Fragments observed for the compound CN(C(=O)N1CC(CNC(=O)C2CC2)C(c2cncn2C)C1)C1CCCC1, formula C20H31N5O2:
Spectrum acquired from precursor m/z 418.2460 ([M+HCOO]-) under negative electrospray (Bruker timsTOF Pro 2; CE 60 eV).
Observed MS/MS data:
Strong:
84.045 [C4H6NO-]
Medium:
118.028, 146.072 [C8H8N3-], 188.071, 230.128 [C13H16N3O-]
CCS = 204.8
